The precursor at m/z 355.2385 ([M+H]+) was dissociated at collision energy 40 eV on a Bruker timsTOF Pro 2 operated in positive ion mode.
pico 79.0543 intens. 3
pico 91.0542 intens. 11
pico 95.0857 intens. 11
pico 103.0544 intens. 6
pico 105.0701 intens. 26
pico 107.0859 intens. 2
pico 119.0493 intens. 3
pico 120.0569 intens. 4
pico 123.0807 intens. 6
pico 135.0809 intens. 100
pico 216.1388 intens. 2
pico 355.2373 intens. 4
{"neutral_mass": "354.2307", "formula": "C22H30N2O2", "fragments": "135.0809 C9H11O+; 123.0807 C8H11O+; 120.0569 C8H8O+; 119.0493 C8H7O+; 105.0701 C8H9+; 103.0544 C8H7+; 95.0857 C7H11+; 91.0542 C7H7+", "smiles": "c1(COC)ccc(CN2CC3CC2C3NC(=O)C23CCC(CC2)C3)cc1"}
